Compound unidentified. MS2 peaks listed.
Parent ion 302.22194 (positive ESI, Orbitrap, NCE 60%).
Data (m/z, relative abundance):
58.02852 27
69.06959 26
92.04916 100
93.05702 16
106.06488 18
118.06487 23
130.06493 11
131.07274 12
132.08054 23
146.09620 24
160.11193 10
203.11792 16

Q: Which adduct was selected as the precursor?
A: [M+H]+
Q: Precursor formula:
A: C18H28N3O+
Q: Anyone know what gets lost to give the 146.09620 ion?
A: C8H16N2O
Q: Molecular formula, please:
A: C18H27N3O
Q: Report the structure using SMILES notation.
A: C1CCC(N(C)C(=O)N2CCC(Cc3cccnc3)CC2)C1
Q: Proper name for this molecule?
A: N-cyclopentyl-N-methyl-4-[(pyridin-3-yl)methyl]piperidine-1-carboxamide
